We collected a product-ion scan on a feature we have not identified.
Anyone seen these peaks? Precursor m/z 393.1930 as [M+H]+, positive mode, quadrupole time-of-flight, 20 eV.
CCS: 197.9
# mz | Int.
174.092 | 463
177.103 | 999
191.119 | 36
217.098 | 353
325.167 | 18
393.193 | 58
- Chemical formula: C22H24N4O3
- Tentative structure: COc1ccc2[nH]cc(CCNC(=O)Nc3ccc(NC(=O)C4CC4)cc3)c2c1
